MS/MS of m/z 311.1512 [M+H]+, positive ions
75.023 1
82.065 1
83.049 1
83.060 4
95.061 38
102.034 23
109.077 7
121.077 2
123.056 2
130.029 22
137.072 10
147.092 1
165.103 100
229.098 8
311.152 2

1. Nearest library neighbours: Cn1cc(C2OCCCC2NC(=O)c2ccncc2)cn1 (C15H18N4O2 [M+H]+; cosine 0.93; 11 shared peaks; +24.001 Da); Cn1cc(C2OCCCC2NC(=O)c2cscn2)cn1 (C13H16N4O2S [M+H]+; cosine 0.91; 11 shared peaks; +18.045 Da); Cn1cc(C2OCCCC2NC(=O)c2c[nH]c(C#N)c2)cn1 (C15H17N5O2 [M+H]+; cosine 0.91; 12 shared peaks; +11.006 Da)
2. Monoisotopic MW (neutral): 310.1430
3. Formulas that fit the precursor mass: C12H21F3N4S (+0.1 ppm), C17H18N4O2 (+3.1 ppm), C17H26OS2 (+4.6 ppm), C12H16F2N8 (-8.6 ppm), C14H19F5N2 (-9.4 ppm); 32 CHNOPSFCl formulas within 10 ppm
4. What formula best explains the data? C17H18N4O2
5. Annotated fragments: 165.103 C9H13N2O+, 102.034 C7H4N+, 95.061 C5H7N2+
6. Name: 4-cyano-N-[(2R,3S)-2-(1-methyl-1H-pyrazol-4-yl)oxan-3-yl]benzamide
7. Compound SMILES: Cn1cc(C2OCCCC2NC(=O)c2ccc(C#N)cc2)cn1
8. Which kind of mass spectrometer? Bruker timsTOF Pro 2
9. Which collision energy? 20/40/60 eV combined
10. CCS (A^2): 182.0
